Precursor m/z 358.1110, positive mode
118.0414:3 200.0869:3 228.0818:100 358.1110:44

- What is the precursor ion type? [M+H]+
- Assigned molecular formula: C19H17ClFN3O
- Ring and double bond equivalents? 12
- Structure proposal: Cc1nn(Cc2ccc(C(=O)Nc3ccccc3F)cc2)c(C)c1Cl
- Instrument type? Orbitrap ID-X
- Collision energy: NCE 20%
